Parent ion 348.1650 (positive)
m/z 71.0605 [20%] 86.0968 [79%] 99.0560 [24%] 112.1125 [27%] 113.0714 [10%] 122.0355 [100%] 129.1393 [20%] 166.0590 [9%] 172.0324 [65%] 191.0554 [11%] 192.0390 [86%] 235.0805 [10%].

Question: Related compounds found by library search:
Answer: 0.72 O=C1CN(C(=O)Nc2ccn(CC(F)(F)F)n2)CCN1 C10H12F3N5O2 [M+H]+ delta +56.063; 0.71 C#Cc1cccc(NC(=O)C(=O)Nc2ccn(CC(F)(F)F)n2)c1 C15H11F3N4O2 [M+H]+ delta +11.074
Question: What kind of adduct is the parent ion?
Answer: [M+H]+
Question: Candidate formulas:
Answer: C11H22ClN9O2 (-2.2 ppm), C14H20F3N5O2 (+2.3 ppm), C13H25ClF3N3O2 (-2.9 ppm), C11H27ClFN5O2S (+5.5 ppm), C13H22FN5O5 (-8.0 ppm); 51 CHNOPSFCl formulas within 10 ppm
Question: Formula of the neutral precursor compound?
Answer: C14H20F3N5O2
Question: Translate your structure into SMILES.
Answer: CC(C)CC1C(=O)NCCN1C(=O)Nc1ccn(CC(F)(F)F)n1
Question: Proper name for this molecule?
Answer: 2-(2-methylpropyl)-3-oxo-N-[1-(2,2,2-trifluoroethyl)-1H-pyrazol-3-yl]piperazine-1-carboxamide
Question: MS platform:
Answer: Bruker timsTOF Pro 2
Question: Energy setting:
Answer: 60 eV
Question: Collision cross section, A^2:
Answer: 179.3
